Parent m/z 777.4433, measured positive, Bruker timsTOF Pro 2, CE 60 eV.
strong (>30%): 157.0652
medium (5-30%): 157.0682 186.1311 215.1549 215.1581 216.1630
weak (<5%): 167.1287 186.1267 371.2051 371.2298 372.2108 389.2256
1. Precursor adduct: [2M+H]+
2. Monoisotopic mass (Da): 388.2162
3. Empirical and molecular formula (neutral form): C22H29FN2O3
4. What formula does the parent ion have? C44H59F2N4O6+
5. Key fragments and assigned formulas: 216.1630 C11H21FN2O+, 215.1549 C11H20FN2O+, 186.1267 C13H16N+, 157.0652 C11H9O+
6. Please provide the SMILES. CC(C)C(F)C(=O)NCC1(O)CCN(C(=O)c2ccc3c(c2)CCC=C3)CC1
